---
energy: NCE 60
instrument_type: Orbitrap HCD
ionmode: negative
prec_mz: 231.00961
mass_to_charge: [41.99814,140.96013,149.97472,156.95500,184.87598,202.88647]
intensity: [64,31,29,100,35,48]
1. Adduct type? [M-H]-
2. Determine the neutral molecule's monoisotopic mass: 232.0170
3. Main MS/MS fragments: 149.97472 C7HClNO-; 41.99814 CNO-
4. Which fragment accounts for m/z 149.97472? C7HClNO-
5. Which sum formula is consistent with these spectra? C9H10Cl2N2O
6. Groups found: urea; benzene ring; aryl chloride
7. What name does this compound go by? diuron
8. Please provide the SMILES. c1(Cl)cc(NC(=O)N(C)C)ccc1Cl
